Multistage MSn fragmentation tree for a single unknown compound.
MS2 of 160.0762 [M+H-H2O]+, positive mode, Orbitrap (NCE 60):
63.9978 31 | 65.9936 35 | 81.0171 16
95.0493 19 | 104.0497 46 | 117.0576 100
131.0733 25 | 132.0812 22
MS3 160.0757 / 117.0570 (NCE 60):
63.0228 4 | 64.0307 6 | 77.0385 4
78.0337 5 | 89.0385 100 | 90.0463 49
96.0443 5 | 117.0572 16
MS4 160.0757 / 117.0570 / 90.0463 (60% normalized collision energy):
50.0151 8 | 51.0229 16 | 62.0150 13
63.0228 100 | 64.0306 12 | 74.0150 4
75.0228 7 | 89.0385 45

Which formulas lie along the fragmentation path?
C10H10NO+, minus C2H3O gives C8H7N+, minus CHN gives C7H6+
Formula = C10H11NO2
Smiles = O=C(O)c1ccc2c(c1)CCCN2
